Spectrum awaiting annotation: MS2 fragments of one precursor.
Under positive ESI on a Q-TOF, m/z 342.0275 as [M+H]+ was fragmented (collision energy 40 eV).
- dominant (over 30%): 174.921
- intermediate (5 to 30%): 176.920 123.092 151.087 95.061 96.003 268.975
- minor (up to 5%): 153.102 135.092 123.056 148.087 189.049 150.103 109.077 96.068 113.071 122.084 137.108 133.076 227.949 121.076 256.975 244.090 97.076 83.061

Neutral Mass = 341.0197
Precursor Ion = C13H17BrN3OS+
Fragments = 174.921 C5H4BrS+, 151.087 C8H11N2O+, 123.092 C7H11N2+, 96.003 C5H4S+, 95.061 C5H7N2+
Formula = C13H16BrN3OS
Rdbe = 7
Groups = secondary amine; thiophene; imidazole; aryl bromide
Name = (2S,3S)-N-[(5-bromothiophen-3-yl)methyl]-2-(1-methyl-1H-imidazol-2-yl)oxolan-3-amine
Smiles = Cn1ccnc1C1OCCC1NCc1csc(Br)c1
